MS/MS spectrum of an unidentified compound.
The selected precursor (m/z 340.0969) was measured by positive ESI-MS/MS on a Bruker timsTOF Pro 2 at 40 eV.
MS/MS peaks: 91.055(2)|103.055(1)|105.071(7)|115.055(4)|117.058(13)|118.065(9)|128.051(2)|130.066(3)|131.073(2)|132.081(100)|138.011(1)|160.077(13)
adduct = [M+H]+
fragments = 160.077 C10H10NO+; 132.081 C9H10N+; 130.066 C9H8N+; 118.065 C8H8N+; 117.058 C8H7N+; 105.071 C8H9+
diagnostic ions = 91.055 = benzyl/tropylium
formula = C17H14ClN5O
rdbe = 13
smiles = O=C(Cn1nnc(-c2ccccc2Cl)n1)N1CCc2ccccc21
